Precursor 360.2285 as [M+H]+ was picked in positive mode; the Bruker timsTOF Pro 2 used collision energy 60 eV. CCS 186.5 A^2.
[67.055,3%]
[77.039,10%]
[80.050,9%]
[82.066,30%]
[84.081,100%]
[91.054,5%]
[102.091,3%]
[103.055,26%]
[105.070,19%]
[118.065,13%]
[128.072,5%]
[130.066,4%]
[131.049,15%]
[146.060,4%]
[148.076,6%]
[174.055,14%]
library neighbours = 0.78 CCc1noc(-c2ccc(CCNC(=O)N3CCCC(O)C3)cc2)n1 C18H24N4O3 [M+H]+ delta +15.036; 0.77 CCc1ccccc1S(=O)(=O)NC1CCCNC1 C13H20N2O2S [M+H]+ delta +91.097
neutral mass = 359.2209
candidate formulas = C20H29N3O3 (+0.9 ppm), C18H26FN7 (-6.0 ppm), C18H28F3N3O (+7.7 ppm), C12H30FN5O6 (+8.9 ppm); 28 CHNOPSFCl formulas within 10 ppm
formula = C20H29N3O3
diagnostic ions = 91.054 = benzyl/tropylium, 84.081 = tetrahydropyridinium (piperidine type), 77.039 = phenyl
groups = amide, urea, benzene ring, piperidine
smiles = NC(=O)c1cccc(CCNC(=O)N2CCC(OC3CCCC3)CC2)c1
